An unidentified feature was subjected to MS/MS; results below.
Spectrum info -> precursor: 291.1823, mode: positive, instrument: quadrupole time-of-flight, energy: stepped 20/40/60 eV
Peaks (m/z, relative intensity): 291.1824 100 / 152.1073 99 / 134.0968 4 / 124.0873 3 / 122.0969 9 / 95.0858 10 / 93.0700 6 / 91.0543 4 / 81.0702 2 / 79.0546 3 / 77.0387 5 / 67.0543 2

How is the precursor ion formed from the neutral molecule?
[M+H]+
Exact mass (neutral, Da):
290.1743
Major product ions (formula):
152.1073 C9H14NO+, 122.0969 C8H12N+, 95.0858 C7H11+
Mass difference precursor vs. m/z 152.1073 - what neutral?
C6H9N3O
So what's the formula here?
C15H22N4O2
Substructure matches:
amide; tertiary amine; pyrrolidine; pyrazole
SMILES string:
n1[nH]c(C)c(NC(=O)CN2CC3C4CCC(O4)C3C2)c1C
